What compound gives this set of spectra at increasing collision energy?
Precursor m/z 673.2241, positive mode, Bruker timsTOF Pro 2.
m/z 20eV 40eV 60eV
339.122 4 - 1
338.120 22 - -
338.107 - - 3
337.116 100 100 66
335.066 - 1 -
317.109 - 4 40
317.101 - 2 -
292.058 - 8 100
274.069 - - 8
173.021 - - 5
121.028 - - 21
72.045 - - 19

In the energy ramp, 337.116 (C17H16F3N2O2+) starts as the base peak and 292.058 (C15H9F3NO2+) ends as it.
Question: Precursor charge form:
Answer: [2M+H]+
Question: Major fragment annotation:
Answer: 337.116 C17H16F3N2O2+, 317.109 C17H15F2N2O2+, 292.058 C15H9F3NO2+, 72.045 C3H6NO+
Question: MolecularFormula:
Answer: C17H15F3N2O2
Question: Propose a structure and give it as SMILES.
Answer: c1cc(C(=O)Nc2ccc(C(=O)N(C)C)cc2)ccc1C(F)(F)F
